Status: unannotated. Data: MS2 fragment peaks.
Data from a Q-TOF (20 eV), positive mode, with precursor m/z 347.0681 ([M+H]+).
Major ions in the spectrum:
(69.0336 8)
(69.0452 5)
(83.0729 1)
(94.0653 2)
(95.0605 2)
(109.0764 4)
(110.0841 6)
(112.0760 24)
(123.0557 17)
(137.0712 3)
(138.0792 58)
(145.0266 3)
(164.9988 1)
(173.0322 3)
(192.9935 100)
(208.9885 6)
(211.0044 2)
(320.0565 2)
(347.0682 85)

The [M+H]+ assignment implies a neutral mass of 347.0681 - 1.0073 = 346.0608 Da.
Of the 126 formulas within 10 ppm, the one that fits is C14H13F3N2O3S (+2.7 ppm, RDBE 8).
Identify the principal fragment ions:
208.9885 C7H4F3O2S+, loss of C7H10N2O
192.9935 C7H4F3OS+, loss of C7H10N2O2
138.0792 C7H10N2O+, loss of C7H4F3O2S
123.0557 C6H7N2O+, loss of C8H7F3O2S
110.0841 C6H10N2+, loss of C8H4F3O3S
Output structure Cc1noc(C2CC2)c1NS(=O)(=O)c1cccc(C(F)(F)F)c1, formula C14H13F3N2O3S.
